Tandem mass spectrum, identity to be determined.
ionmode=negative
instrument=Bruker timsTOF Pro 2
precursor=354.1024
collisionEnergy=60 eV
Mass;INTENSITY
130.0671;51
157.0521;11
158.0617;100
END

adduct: [M-H]-
neutral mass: 355.1103
precursor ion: C17H16N5O2S-
formula: C17H17N5O2S
rdbe: 12
groups: amide, benzene ring
smiles: Cc1ccc(-n2ccc(=O)c(C(=O)Nc3nnc(C(C)C)s3)n2)cc1
